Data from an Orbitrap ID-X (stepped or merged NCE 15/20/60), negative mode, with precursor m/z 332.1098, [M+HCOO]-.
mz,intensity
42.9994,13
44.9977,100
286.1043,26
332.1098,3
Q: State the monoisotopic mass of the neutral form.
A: 287.1118
Q: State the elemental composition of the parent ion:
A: C19H15BNO4-
Q: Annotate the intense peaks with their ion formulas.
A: 286.1043 C18H13BNO2-; 42.9994 BO2-
Q: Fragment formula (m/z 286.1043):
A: C18H13BNO2-
Q: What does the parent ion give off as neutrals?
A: CH2O2 (formic acid from the adduct) to 286.1043
Q: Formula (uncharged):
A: C18H14BNO2
Q: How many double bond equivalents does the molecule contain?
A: 13
Q: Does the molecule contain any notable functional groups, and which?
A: benzene ring, indole
Q: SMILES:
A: OB(O)c1ccc(-n2c3ccccc3c3ccccc32)cc1
